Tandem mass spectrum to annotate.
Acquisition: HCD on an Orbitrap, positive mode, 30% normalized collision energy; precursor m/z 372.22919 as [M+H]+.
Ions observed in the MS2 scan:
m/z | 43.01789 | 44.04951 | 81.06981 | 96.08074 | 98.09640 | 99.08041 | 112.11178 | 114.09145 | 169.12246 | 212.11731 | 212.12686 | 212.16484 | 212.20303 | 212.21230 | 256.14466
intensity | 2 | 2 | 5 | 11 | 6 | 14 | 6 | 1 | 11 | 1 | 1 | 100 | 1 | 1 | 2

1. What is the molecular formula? C21H29N3O3
2. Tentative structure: Cc1ccc(-c2nnc(CN3CCC(OCC4CCCCO4)CC3)o2)cc1
